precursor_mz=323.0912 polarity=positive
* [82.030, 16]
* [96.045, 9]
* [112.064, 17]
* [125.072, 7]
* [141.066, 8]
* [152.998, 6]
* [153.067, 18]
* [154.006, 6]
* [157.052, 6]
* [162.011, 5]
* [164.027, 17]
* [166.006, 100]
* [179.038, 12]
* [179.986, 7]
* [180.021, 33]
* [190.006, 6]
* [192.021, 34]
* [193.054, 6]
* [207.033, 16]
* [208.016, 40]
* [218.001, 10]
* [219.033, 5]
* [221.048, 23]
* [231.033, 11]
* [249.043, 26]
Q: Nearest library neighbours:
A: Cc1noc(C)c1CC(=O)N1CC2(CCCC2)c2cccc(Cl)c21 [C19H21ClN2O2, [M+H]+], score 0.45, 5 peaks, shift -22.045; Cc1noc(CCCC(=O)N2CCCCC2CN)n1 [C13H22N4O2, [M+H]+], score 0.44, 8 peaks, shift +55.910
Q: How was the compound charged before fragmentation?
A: [M+H]+
Q: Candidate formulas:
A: C14H15ClN4O3 (+2.0 ppm), C20H18S2 (-3.3 ppm), C7H11F5N6O3 (+8.2 ppm), C9H13ClF2N8O (-9.2 ppm); 84 CHNOPSFCl formulas within 10 ppm
Q: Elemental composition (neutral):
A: C14H15ClN4O3
Q: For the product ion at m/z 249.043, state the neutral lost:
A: C2H6N2O
Q: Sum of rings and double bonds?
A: 9
Q: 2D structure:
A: Cn1c(CNc2cc(Cl)ccc2C(N)=O)cc(=O)n(C)c1=O
Q: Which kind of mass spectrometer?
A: Bruker timsTOF Pro 2
Q: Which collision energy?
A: 40 eV
Q: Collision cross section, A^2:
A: 174.3
